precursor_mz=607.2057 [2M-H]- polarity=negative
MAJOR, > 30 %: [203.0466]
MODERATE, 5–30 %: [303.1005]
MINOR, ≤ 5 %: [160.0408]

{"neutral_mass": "304.1059", "formula": "C15H16N2O5", "fragments": "303.1005 C15H15N2O5-; 203.0466 C10H7N2O3-; 160.0408 C9H6NO2-", "name": "2,2-dimethyl-3-[(2-methyl-1,3-dioxo-2,3-dihydro-1H-isoindol-5-yl)formamido]propanoic acid", "smiles": "CN1C(=O)c2ccc(C(=O)NCC(C)(C)C(=O)O)cc2C1=O", "instrument": "Bruker timsTOF Pro 2", "collision_energy": "60 eV", "ccs": "223.8"}
